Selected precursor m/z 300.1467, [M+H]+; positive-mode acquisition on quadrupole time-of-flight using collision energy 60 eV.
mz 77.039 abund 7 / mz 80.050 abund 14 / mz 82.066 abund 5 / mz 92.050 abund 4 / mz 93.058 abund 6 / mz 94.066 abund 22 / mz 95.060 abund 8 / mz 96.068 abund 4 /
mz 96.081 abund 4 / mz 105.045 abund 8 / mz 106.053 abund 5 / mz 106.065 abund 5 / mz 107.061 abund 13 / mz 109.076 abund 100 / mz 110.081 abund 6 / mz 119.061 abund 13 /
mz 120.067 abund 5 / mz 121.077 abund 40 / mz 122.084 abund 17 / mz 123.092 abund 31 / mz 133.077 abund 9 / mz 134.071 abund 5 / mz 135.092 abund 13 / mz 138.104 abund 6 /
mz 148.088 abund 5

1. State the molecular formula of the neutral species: C15H17N5O2
2. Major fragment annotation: 123.092 C7H11N2+, 121.077 C7H9N2+, 109.076 C6H9N2+
3. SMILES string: Cc1c(C2CNCC2c2nc(-c3ccco3)no2)cnn1C
4. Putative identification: rac-5-[(3R,4S)-4-(1,5-dimethyl-1H-pyrazol-4-yl)pyrrolidin-3-yl]-3-(furan-2-yl)-1,2,4-oxadiazole
